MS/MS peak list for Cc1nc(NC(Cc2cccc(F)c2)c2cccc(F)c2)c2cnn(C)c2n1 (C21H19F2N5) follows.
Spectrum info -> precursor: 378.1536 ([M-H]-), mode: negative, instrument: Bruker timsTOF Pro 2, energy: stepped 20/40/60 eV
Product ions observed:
# strong (30-100%)
269.1083, 378.1532 [C21H18F2N5-]
# medium (5-30%)
109.0455 [C7H6F-], 162.0788 [C7H8N5-]
# weak (0-5%)
255.1061 [C14H12FN4-]
